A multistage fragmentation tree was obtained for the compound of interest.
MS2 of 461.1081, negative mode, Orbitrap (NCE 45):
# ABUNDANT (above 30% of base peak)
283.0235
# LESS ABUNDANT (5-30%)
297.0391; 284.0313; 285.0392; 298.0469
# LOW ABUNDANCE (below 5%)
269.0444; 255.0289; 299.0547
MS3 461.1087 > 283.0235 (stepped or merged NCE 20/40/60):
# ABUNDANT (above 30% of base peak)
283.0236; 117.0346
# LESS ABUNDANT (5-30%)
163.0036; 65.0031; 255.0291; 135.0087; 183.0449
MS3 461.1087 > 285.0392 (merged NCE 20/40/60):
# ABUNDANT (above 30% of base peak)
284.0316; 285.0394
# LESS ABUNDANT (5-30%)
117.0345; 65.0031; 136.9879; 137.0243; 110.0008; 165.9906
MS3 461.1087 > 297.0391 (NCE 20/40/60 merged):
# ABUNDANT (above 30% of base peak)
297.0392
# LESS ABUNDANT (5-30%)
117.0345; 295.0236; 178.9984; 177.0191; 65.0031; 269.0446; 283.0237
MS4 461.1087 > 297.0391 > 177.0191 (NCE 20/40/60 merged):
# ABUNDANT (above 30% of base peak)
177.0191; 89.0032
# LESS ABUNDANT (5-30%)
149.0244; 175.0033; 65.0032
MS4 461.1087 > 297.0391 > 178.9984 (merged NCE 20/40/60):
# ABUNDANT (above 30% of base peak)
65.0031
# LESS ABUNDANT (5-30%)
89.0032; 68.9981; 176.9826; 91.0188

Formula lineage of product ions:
C22H21O11- -(C7H14O5)-> C15H7O6-
C22H21O11- -(C7H12O5)-> C15H9O6-
C22H21O11- -(C6H12O5)-> C16H9O6- -(C7H4O2)-> C9H5O4-
adduct	[M-H]-
formula	C22H22O11
class	Flavonoids / Flavonoid glycosides
np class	Shikimates and Phenylpropanoids > Flavonoids
smiles	COc1c(OC2OC(CO)C(O)C(O)C2O)cc2oc(-c3ccc(O)cc3)cc(=O)c2c1O
name	Homoplantaginin
